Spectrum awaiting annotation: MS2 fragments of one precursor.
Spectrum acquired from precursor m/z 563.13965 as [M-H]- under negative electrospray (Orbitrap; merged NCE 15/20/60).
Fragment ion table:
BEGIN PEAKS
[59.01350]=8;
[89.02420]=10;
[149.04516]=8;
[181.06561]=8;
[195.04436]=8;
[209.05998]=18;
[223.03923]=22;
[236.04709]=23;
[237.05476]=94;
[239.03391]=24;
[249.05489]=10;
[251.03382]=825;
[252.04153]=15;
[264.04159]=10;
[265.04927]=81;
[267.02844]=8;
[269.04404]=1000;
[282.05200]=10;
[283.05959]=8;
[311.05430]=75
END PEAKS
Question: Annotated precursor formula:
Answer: C26H27O14-
Question: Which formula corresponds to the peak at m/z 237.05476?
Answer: C15H9O3-
Question: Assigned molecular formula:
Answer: C26H28O14
Question: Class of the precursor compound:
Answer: Benzenoids > Anthracenes > Anthraquinones
Question: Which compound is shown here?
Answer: Lucidin-3-O-primveroside
Question: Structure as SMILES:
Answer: O=C1c2ccccc2C(=O)c2c1cc(OC1OC(COC3OCC(O)C(O)C3O)C(O)C(O)C1O)c(CO)c2O
